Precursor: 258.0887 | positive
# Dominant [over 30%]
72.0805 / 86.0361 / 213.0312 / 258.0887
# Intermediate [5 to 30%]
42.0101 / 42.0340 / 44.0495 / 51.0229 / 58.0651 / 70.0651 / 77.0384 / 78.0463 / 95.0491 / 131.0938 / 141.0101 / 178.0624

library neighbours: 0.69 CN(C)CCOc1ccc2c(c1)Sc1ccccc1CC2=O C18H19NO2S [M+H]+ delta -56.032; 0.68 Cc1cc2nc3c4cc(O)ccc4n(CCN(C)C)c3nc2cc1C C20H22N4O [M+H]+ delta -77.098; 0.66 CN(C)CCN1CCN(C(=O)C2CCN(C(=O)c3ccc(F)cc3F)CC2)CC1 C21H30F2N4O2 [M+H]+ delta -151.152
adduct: [M+H]+
neutral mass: 257.0819
candidate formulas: C11H16NO4P (-1.1 ppm), C12H16ClNO3 (-1.7 ppm), C11H8FN7 (-4.3 ppm); 9 CHNOPSFCl formulas within 5 ppm
formula: C12H16ClNO3
fragments: 213.0312 C10H10ClO3+; 141.0101 C7H6ClO+; 95.0491 C6H7O+; 86.0361 C4H6O2+; 77.0384 C6H5+; 72.0805 C4H10N+; 44.0495 C2H6N+; 42.0101 C2H2O+
diagnostic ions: 77.0384 = phenyl, 58.0651 = dimethyliminium
class: Benzene and substituted derivatives / Phenoxyacetic acid derivatives
name: meclofenoxate
smiles: CN(C)CCOC(=O)COc1ccc(Cl)cc1
instrument: Orbitrap ID-X, MSn scans merged into one pseudo-MS2
collision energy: NCE 20/30/40/60 merged
